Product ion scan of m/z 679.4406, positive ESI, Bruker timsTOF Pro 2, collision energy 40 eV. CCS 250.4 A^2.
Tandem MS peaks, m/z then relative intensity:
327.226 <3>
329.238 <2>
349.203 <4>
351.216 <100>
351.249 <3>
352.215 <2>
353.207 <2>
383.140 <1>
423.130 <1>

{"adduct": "[2M+Na]+", "neutral_mass": "328.2263", "formula": "C19H28N4O", "fragments": "351.216 C19H28N4NaO+"}
